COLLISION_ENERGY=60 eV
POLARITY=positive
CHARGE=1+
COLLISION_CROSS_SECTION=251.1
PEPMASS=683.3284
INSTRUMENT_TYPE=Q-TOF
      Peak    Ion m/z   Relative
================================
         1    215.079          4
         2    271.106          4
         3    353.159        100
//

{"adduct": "[2M+Na]+", "formula": "C17H22N4O3", "smiles": "COc1ccc(CNC(=O)C2CCCOC2c2nccn2C)nc1"}
